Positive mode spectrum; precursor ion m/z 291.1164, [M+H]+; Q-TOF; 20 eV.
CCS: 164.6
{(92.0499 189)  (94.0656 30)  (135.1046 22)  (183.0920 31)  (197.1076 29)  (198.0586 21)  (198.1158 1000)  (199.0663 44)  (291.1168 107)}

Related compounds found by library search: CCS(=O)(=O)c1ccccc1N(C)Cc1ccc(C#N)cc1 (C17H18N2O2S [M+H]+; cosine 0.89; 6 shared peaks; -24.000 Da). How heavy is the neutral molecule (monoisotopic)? 290.1089. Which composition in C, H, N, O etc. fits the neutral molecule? C15H18N2O2S. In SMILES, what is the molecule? CCS(=O)(=O)c1ccccc1N(C)Cc1cccnc1.
